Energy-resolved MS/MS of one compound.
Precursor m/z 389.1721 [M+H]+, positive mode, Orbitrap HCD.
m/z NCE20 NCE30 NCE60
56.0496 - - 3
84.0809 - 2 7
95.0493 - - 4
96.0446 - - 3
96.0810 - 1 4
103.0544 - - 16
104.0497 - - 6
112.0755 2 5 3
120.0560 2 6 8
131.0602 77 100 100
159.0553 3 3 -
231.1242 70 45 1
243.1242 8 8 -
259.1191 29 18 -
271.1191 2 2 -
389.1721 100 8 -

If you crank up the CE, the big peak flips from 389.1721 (C21H21N6O2+) to 131.0602 (C8H7N2+).
{"formula": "C21H20N6O2", "smiles": "O=C(Cn1ncc2ccccc21)N1CCC(c2nc(-c3ccccn3)no2)CC1"}
